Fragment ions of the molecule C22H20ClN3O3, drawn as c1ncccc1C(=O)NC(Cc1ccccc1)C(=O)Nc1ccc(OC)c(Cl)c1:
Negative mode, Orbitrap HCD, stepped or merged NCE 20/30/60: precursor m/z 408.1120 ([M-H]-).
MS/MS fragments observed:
408.110, 730 [C22H19ClN3O3-] | 286.062, 897 | 271.039, 899 | 251.081, 518 [C15H11N2O2-] | 167.984, 1000 [C7H3ClNO2-] | 140.998, 792 | 121.040, 548 [C6H5N2O-] | 41.998, 355 [CNO-]
